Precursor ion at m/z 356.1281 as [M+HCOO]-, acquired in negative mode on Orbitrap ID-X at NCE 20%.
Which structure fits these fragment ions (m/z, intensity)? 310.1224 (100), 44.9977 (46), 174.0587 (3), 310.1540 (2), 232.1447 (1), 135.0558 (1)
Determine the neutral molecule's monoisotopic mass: 311.1304. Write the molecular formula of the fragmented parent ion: C15H22N3O5S-. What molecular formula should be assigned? C14H21N3O3S. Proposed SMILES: Cc1ncccc1C(=O)NCC1CCN(S(C)(=O)=O)CC1.
